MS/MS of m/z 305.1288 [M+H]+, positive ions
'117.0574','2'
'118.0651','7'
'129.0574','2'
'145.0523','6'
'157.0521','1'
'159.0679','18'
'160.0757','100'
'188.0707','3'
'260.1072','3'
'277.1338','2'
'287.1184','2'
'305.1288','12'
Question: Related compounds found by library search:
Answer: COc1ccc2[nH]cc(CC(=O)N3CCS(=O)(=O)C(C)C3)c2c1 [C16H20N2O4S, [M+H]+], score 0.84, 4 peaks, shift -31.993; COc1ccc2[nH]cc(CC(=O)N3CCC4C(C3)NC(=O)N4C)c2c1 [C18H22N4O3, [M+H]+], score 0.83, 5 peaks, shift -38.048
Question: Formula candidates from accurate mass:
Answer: C11H18ClFN6O (+0.2 ppm), C10H18FN6O2P (+0.8 ppm), C19H16N2O2 (+1.1 ppm); 22 CHNOPSFCl formulas within 5 ppm
Question: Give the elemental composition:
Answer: C19H16N2O2
Question: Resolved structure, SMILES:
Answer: COc1ccc2nccc(C(=O)N3Cc4ccccc4C3)c2c1
Question: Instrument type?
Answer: Orbitrap ID-X
Question: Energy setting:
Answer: NCE 45
